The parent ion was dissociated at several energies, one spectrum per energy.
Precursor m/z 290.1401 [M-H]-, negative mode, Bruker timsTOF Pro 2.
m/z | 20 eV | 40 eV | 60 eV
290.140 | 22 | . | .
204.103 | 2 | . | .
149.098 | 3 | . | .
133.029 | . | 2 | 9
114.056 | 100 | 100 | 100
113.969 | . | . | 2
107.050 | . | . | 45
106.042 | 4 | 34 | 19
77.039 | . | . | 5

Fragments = 114.056 C5H8NO2-; 107.050 C7H7O-; 106.042 C7H6O-
Formula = C16H21NO4
Smiles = CC(C)Oc1ccccc1CC(=O)N1CCC(C(=O)O)C1
Name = 1-{2-[2-(propan-2-yloxy)phenyl]acetyl}pyrrolidine-3-carboxylic acid
